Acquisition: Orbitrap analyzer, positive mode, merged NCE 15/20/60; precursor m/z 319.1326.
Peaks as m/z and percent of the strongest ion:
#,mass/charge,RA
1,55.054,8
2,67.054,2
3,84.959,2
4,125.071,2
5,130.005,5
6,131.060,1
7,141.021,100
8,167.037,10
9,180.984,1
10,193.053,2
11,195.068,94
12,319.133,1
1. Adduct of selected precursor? [M+H]+
2. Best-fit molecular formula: C16H19ClN4O
3. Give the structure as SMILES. CCc1cnc(OC2CCN(c3ncccc3Cl)CC2)nc1
